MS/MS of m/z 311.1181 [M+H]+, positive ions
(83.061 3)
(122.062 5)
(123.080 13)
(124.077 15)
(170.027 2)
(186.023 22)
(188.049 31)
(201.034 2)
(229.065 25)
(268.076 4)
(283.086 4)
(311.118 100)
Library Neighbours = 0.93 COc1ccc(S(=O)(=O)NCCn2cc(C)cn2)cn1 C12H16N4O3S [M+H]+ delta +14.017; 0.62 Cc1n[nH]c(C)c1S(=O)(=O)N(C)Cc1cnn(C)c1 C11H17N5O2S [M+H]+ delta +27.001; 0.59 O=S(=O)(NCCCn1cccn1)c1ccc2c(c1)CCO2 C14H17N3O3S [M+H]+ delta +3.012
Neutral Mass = 310.1100
Candidate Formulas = C13H18N4O3S (+2.8 ppm), C9H17F2N6O2P (-3.4 ppm), C7H18ClF3N6O2 (-7.6 ppm), C10H19F5N2OS (-9.7 ppm); 46 CHNOPSFCl formulas within 10 ppm
Formula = C13H18N4O3S
Fragments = 283.086 C11H15N4O3S+, 229.065 C9H13N2O3S+, 188.049 C6H10N3O2S+, 186.023 C7H8NO3S+, 83.061 C4H7N2+
Rdbe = 7
Smiles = CCOc1ccc(S(=O)(=O)NCCn2cc(C)cn2)cn1
Name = 6-ethoxy-N-[2-(4-methyl-1H-pyrazol-1-yl)ethyl]pyridine-3-sulfonamide
Instrument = Bruker timsTOF Pro 2
Collision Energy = 20 eV
Ccs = 173.1
